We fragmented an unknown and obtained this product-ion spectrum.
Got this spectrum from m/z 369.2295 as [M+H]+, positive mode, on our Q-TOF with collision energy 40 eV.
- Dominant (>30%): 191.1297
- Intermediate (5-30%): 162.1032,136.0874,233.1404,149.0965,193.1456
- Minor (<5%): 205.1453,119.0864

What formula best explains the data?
C21H28N4O2
Give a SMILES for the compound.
C1CC1c1nc(C2CCCN(C(=O)COc3c(C)cc(C)cc3C)C2)n[nH]1
What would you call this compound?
1-[3-(5-cyclopropyl-1H-1,2,4-triazol-3-yl)piperidin-1-yl]-2-(2,4,6-trimethylphenoxy)ethan-1-one
